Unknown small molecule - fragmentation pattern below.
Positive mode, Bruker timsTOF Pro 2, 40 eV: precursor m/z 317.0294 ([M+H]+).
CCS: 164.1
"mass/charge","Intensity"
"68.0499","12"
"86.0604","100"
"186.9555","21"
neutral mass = 316.0223
precursor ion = C12H15BrFN2O2+
fragments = 186.9555 C7H5BrF+; 86.0604 C4H8NO+; 68.0499 C4H6N+
formula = C12H14BrFN2O2
rdbe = 6
groups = amide, alcohol, secondary amine, benzene ring, pyrrolidine, aryl fluoride, aryl bromide
smiles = O=C(NCc1cc(F)ccc1Br)C1CC(O)CN1
